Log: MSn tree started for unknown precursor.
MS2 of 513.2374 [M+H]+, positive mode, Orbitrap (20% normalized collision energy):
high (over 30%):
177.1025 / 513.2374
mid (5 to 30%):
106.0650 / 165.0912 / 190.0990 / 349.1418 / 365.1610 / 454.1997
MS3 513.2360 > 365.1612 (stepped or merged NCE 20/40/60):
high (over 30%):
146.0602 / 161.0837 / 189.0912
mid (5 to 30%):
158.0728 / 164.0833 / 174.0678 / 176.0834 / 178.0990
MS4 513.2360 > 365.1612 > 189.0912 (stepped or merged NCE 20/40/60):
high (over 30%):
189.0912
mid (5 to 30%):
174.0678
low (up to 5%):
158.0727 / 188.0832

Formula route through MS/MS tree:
C29H32F3N2O3+ -(C9H10NO)-> C20H22F3NO2+ -(C8H9F3N)-> C12H13O2+
formula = C29H31F3N2O3
smiles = CNC(=O)C(c1ccccc1)N1CCc2cc(OC)c(OC)cc2C1CCc1ccc(C(F)(F)F)cc1
name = Almorexant
